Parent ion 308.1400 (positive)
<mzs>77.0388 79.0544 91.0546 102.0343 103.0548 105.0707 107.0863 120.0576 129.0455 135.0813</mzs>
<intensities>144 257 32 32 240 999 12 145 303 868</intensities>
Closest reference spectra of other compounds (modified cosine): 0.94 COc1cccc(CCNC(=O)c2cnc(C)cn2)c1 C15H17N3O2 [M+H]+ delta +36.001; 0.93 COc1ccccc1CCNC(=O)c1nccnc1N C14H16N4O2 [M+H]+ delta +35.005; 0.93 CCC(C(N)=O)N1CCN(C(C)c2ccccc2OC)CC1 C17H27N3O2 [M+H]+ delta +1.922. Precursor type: [M+H]+. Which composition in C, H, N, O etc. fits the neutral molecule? C18H17N3O2. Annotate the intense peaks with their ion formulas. 135.0813 C9H11O+; 129.0455 C8H5N2+; 105.0707 C8H9+; 103.0548 C8H7+; 79.0544 C6H7+. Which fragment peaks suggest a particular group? 91.0546 = benzyl/tropylium; 77.0388 = phenyl. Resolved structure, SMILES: COc1ccccc1CCNC(=O)c1cnc2ccccc2n1. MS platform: Bruker timsTOF Pro 2. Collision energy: 40 eV. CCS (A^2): 171.7.
